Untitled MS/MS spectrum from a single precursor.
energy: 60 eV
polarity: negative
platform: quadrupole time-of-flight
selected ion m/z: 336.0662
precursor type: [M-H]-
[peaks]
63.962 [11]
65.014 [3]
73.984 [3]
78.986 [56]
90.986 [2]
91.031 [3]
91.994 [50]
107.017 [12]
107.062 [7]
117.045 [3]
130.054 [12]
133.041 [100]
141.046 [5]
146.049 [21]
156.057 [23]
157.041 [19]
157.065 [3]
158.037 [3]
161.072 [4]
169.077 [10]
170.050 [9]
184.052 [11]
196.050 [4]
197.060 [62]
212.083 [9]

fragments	212.083 C12H10N3O-, 184.052 C10H6N3O-, 157.041 C9H5N2O-, 156.057 C9H6N3-, 141.046 C9H5N2-, 107.017 C3H7O2S-, 78.986 CH3O2S-, 63.962 O2S-
formula	C14H15N3O5S
rdbe	9
name	1-[3-(2-methanesulfonylpropanamido)phenyl]-1H-pyrazole-3-carboxylic acid
smiles	CC(C(=O)Nc1cccc(-n2ccc(C(=O)O)n2)c1)S(C)(=O)=O
